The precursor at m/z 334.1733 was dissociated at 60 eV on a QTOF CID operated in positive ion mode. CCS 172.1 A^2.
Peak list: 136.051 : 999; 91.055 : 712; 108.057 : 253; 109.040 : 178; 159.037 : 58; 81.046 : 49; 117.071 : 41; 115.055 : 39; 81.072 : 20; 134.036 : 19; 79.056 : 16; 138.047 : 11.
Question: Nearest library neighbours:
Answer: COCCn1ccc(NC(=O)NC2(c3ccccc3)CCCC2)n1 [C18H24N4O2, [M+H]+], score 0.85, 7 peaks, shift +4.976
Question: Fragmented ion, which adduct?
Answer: [M+H]+
Question: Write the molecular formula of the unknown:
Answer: C18H21F2N3O
Question: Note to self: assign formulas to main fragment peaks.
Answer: 159.037 C6H5F2N2O+, 136.051 C6H6N3O+, 109.040 C5H5N2O+
Question: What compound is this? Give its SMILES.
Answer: Cn1ncc(C(=O)NC2CCCC2Cc2ccccc2)c1C(F)F
